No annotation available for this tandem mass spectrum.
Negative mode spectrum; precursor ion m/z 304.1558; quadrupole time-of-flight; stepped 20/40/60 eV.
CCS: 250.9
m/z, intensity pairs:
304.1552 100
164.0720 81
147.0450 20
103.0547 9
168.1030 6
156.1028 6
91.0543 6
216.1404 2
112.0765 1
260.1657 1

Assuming [M-H]-, subtracting the adduct gives 304.1558 + 1.0073 = 305.1631 Da for the neutral.
10 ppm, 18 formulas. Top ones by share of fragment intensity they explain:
C17H23NO4 +1.2 ppm, 88%
C12H24ClN5O2 +4.0 ppm, 73%
C10H20FN7O3 +6.3 ppm, 78%
The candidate C17H23NO4 wins on explained fragment intensity; error +1.2 ppm, RDBE 7.
Subformula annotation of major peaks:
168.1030 C9H14NO2-, loss of C8H8O2
164.0720 C9H10NO2-, loss of C8H12O2
156.1028 C8H14NO2-, loss of C9H8O2
147.0450 C9H7O2-, loss of C8H15NO2
103.0547 C8H7-, loss of C9H15NO4
91.0543 C7H7-, loss of C10H15NO4
Q: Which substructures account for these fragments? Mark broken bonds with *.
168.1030 *C(*)NC(=O)CCC1CCC(C)O1
164.0720 *NC(Cc1ccccc1)C(=O)O
156.1028 *NC(=O)CCC1CCC(C)O1
147.0450 *C(Cc1ccccc1)C(=O)O
Taken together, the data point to (2R)-2-[3-(5-methyloxolan-2-yl)propanamido]-3-phenylpropanoic acid (C17H23NO4; CC1CCC(CCC(=O)NC(Cc2ccccc2)C(=O)O)O1).
WARNING: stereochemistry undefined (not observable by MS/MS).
